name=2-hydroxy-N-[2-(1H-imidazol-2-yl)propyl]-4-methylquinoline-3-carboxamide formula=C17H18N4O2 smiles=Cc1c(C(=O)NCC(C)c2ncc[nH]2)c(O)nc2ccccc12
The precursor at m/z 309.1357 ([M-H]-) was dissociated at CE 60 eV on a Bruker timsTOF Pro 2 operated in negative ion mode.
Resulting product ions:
130.065 <100> C9H8N- | 140.050 <342> C10H6N- | 144.043 <36> | 157.053 <163> | 158.060 <1000> C10H8NO- | 170.062 <70> C11H8NO-
